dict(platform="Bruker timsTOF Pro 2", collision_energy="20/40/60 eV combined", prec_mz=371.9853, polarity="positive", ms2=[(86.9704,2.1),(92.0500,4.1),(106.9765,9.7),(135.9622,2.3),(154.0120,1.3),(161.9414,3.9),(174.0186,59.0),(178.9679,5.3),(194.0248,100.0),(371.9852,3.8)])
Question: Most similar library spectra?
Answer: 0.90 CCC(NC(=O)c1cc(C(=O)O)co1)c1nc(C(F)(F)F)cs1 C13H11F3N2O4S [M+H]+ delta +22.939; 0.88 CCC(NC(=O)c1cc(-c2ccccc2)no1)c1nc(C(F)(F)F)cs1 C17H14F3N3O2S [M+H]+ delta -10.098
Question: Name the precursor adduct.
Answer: [M+H]+
Question: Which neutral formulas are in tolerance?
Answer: C11H9ClF3N3O2S2 (+0.9 ppm), C9H5F4N5O3S2 (+2.8 ppm), C13H3FN7O2PS (-2.8 ppm); 131 CHNOPSFCl formulas within 10 ppm
Question: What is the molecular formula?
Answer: C11H9ClF3N3O2S2
Question: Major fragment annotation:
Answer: 194.0248 C7H7F3NS+; 178.9679 C4H4ClN2O2S+; 174.0186 C7H6F2NS+
Question: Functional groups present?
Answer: amide; thiazole; trifluoromethyl; aryl chloride
Question: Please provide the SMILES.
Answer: CC(C)(NC(=O)c1snc(O)c1Cl)c1nc(C(F)(F)F)cs1
